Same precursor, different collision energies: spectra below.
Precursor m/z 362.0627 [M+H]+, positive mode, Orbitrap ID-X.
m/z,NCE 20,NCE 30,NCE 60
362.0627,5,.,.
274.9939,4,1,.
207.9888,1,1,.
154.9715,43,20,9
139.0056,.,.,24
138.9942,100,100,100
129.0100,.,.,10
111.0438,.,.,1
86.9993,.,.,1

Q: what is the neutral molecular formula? C18H16ClNO3S. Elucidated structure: O=C(Oc1ccccc1C(=S)N1CCOCC1)c1ccc(Cl)cc1.
